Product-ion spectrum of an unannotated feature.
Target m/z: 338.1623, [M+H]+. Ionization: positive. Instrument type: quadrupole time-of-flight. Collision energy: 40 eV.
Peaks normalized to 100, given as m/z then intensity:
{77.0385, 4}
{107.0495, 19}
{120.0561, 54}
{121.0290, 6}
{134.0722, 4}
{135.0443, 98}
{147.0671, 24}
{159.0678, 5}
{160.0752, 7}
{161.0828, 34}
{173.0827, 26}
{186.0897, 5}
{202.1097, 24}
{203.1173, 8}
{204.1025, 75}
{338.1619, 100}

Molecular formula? C18H19N5O2. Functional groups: amide; methoxy; aniline nitrogen; benzene ring; piperazine; imidazole. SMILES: COc1cccc(C(=O)N2CCN(c3ccc4nccn4n3)CC2)c1.
